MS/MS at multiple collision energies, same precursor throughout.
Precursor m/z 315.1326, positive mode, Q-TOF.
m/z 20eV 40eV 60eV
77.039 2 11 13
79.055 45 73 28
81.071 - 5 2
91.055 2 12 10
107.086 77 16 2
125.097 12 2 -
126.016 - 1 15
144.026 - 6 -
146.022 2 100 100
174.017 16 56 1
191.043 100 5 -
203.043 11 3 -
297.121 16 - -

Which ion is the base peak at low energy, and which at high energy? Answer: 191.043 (C7H6F3N2O+) and 146.022 (C6H3F3N+), respectively.
{"adduct": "[M+H]+", "fragments": "297.121 C15H16F3N2O+; 203.043 C8H6F3N2O+; 191.043 C7H6F3N2O+; 174.017 C7H3F3NO+; 146.022 C6H3F3N+; 125.097 C8H13O+; 107.086 C8H11+", "formula": "C15H17F3N2O2", "name": "1-[3-(trifluoromethyl)pyridine-2-carbonyl]-1-azaspiro[4.4]nonan-4-ol", "smiles": "C12(CCCC1)C(O)CCN2C(=O)c1ncccc1C(F)(F)F"}
